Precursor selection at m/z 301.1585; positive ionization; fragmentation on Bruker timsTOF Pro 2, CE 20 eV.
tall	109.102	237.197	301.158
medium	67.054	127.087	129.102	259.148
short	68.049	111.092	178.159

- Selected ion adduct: [M+H]+
- Composition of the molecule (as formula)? C14H24N2O3S
- Candidate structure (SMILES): CC(=O)NC1CCN(S(=O)(=O)CC23CCC(CC2)C3)C1
